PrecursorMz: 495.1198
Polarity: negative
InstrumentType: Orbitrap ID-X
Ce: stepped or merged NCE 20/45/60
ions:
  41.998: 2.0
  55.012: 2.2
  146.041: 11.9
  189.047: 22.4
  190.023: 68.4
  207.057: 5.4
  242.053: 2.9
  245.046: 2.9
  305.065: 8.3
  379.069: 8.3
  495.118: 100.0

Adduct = [M-H]-
Formula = C24H16F4N6O2
Smiles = Cc1c(NC(=O)c2cc(C(N)=O)nc3cc(F)ccc23)c(C(F)(F)F)nn1Cc1ccc(C#N)cc1
